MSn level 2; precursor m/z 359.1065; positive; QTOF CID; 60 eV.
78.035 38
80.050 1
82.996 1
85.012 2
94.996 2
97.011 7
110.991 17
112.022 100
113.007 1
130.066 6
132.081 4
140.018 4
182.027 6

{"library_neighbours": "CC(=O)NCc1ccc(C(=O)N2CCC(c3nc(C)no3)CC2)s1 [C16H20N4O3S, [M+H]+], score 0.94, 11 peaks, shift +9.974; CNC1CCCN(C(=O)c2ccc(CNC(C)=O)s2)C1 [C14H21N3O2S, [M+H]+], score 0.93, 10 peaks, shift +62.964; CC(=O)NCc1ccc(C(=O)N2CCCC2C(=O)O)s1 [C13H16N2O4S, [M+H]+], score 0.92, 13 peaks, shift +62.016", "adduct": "[M+H]+", "neutral_mass": "358.0987", "formula": "C18H18N2O4S", "rdbe": "11", "smiles": "CC(=O)NCc1ccc(C(=O)N2Cc3ccccc3CC2C(=O)O)s1"}
